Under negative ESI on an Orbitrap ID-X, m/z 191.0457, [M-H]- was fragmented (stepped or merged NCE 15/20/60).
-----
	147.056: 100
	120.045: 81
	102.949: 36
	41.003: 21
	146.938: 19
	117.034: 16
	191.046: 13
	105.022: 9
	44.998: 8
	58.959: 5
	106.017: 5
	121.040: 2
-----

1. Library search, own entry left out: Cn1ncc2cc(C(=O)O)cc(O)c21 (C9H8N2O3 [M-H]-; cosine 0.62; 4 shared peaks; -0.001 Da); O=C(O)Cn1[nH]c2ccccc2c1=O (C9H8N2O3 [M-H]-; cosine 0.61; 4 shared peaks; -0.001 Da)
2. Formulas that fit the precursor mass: C7H10F2N2S (-1.6 ppm), C9H8N2O3 (-2.7 ppm)
3. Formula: C9H8N2O3
4. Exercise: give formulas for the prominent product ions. 147.056 C8H7N2O-; 44.998 CHO2-
5. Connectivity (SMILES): Cn1cc(-c2ccoc2C(=O)O)cn1
